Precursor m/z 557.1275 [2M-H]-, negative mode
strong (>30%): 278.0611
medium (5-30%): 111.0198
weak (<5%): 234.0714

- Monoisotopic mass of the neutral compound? 279.0678
- Empirical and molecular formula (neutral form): C12H13N3O3S
- Fragmentation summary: 111.0198 C4H3N2O2-
- Present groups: carboxylic acid, amide, thiophene, imidazole
- Structure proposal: c1(C)csc(C(=O)NCCn2cnc(C(=O)O)c2)c1
- Instrument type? Bruker timsTOF Pro 2
- Collision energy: 20 eV
- CCS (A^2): 213.8
